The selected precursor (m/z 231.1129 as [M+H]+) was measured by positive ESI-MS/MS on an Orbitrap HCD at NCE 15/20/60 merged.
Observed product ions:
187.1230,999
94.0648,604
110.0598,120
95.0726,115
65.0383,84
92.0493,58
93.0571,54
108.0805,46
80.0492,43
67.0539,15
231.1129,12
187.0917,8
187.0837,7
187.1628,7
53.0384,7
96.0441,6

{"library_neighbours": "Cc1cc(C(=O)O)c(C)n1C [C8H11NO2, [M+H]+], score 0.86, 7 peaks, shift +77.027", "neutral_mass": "230.1055", "formula": "C13H14N2O2", "precursor_ion": "C13H15N2O2+", "groups": "carboxylic acid, pyridine", "smiles": "Cc1cc(C(=O)O)c(C)n1Cc1ccccn1"}
